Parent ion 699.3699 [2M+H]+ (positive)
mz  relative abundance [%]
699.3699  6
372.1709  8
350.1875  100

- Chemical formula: C18H24FN3O3
- Fragment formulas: 350.1875 C18H25FN3O3+
- MS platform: Bruker timsTOF Pro 2
- CE: 20 eV
- Collision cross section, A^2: 244.0
